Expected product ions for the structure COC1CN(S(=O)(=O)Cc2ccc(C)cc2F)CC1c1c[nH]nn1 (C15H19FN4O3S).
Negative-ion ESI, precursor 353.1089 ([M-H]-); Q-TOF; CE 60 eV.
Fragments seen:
strong (>30%): 107.0493 108.0567 [C5H6N3-] 135.0682 [C6H7N4-] 167.0948
medium (5-30%): 91.0293 [C5H3N2-] 93.0462 [C5H5N2-] 109.0292 133.0514 [C6H5N4-]
